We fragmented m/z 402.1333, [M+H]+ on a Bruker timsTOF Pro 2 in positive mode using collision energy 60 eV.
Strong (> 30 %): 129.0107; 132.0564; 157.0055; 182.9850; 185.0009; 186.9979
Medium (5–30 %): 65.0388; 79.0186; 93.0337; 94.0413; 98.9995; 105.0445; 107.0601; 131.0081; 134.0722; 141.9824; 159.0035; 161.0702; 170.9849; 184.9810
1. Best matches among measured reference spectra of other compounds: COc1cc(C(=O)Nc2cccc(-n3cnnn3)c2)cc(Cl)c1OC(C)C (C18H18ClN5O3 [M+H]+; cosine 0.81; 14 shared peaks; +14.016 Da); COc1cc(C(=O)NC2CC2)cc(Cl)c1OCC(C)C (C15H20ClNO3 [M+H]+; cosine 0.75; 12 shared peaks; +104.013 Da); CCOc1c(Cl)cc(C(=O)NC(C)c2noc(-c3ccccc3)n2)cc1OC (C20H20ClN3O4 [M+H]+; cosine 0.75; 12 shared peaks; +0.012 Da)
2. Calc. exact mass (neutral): 401.1255
3. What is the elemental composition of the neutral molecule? C19H20ClN5O3
4. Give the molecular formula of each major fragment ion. 185.0009 C8H6ClO3+, 157.0055 C7H6ClO2+, 129.0107 C6H6ClO+
5. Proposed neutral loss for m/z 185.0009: C11H15N5
6. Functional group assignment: amide; methoxy; benzene ring; aryl chloride
7. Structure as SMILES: COc1cc(C(=O)Nc2ccc(-n3cnnn3)cc2)cc(Cl)c1OCC(C)C
